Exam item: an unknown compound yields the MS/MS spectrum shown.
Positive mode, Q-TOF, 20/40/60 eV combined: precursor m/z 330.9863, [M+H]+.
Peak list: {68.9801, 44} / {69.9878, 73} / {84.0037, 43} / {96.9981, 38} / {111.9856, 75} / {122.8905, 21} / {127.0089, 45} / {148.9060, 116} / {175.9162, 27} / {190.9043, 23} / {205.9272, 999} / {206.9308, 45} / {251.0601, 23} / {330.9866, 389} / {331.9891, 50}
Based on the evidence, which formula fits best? C10H11BrN4O2S
Best-matching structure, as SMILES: COc1nsc(CNc2nnc(C3CC3)o2)c1Br
Which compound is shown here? N-[(4-bromo-3-methoxy-1,2-thiazol-5-yl)methyl]-5-cyclopropyl-1,3,4-oxadiazol-2-amine
